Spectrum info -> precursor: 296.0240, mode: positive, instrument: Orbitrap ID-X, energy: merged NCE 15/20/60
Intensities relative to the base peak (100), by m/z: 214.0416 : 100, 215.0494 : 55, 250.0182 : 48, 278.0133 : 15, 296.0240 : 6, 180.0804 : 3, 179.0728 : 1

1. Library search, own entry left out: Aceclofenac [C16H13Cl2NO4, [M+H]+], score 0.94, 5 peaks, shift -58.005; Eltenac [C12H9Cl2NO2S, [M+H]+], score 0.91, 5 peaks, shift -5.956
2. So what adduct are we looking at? [M+H]+
3. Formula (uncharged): C14H11Cl2NO2
4. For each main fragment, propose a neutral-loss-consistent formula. 250.0182 C13H10Cl2N+, 215.0494 C13H10ClN+, 214.0416 C13H9ClN+
5. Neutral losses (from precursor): CH2O2 (formic acid (or H2O + CO)) to 250.0182
6. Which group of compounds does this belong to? Benzenoids > Benzene and substituted derivatives > Halobenzenes
7. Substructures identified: carboxylic acid; aniline nitrogen; benzene ring; aryl chloride
8. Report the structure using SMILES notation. O=C(O)Cc1ccccc1Nc1c(Cl)cccc1Cl
9. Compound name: diclofenac
